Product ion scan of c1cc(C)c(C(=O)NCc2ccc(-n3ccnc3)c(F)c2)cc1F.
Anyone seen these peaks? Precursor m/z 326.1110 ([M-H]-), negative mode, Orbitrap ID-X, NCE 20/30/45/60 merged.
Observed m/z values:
HIGH (above 30% of base peak): 326.111 [C18H14F2N3O-]
MID (5-30%): 109.046 [C7H6F-]; 141.046 [C9H5N2-]; 159.056; 161.052 [C9H6FN2-]; 216.057 [C11H7FN3O-]
LOW (below 5%): 89.040 [C7H5-]
